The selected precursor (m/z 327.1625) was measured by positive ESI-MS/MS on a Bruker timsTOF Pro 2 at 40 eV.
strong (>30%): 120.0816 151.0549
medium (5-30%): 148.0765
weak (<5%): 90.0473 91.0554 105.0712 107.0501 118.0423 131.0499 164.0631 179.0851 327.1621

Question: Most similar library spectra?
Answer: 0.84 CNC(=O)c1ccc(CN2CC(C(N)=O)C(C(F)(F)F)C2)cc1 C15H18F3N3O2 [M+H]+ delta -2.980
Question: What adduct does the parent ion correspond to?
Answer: [M+H]+
Question: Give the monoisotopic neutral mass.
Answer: 326.1543
Question: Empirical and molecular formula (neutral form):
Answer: C18H19FN4O
Question: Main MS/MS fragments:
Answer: 148.0765 C9H10NO+; 107.0501 C7H7O+
Question: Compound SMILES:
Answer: CCn1c(NCc2ccc(C(=O)NC)cc2)nc2cc(F)ccc21
